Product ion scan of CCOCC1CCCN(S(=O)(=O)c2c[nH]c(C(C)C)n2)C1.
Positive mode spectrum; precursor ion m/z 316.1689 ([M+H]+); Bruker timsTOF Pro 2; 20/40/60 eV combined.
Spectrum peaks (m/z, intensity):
[70.066,0.08];[82.066,0.13];[96.081,0.09];[97.088,0.09];[98.097,0.12];[109.077,0.04];[114.092,0.10];[173.039,0.30];[202.065,0.04];[216.081,0.08]
[270.128,0.21];[316.170,1.00]
Ion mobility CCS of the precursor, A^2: 169.2
